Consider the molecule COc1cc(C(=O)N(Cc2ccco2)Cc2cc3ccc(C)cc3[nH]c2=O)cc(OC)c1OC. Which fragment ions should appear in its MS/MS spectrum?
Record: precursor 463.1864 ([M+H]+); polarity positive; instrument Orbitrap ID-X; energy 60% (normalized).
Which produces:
n,mz,RA
1,53.0383,12.8
2,81.0331,100.0
3,124.0516,2.7
4,139.0752,3.8
5,144.0807,19.4
6,152.0466,6.3
7,167.0698,2.4
8,172.0757,79.4
9,188.0833,4.4
10,195.0652,22.5
11,216.0789,2.5
12,244.0737,4.5
